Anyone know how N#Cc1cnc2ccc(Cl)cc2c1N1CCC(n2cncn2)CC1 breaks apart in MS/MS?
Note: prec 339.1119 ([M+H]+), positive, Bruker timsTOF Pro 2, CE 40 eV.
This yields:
strong (>30%): 216.0331 270.0796
medium (5-30%): 180.0566 181.0644 191.0379 214.0168 218.0848 229.0480 234.1039 235.1105 253.0529 254.0521
CCS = 180.9
